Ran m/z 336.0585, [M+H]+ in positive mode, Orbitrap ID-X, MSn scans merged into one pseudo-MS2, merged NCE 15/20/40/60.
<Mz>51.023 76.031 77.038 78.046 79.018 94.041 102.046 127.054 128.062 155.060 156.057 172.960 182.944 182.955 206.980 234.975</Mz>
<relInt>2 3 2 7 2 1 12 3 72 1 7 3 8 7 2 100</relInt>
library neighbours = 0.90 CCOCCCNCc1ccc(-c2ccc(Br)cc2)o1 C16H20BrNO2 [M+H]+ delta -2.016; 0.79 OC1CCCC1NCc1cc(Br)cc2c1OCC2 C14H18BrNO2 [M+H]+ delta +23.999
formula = C16H18BrNO2
fragments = 234.975 C11H8BrO+, 128.062 C10H8+, 78.046 C6H6+
smiles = Brc1ccc(-c2ccc(CNCC3CCCO3)o2)cc1
